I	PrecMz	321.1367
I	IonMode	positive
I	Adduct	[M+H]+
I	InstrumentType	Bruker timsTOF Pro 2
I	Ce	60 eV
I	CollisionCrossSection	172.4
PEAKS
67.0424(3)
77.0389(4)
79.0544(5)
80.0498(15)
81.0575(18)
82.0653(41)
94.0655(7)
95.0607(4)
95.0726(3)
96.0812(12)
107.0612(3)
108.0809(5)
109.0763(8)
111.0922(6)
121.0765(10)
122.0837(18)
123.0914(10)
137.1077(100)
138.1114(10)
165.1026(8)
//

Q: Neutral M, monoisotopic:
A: 320.1285
Q: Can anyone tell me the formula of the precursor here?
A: C15H18FN4O3+
Q: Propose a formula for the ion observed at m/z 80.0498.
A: C5H6N+
Q: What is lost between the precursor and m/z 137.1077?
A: C7H5FN2O3
Q: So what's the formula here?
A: C15H17FN4O3
Q: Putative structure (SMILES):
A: c1(F)ccc(NC(=O)C(C)c2c(C)nn(C)c2C)c([N+](=O)[O-])c1
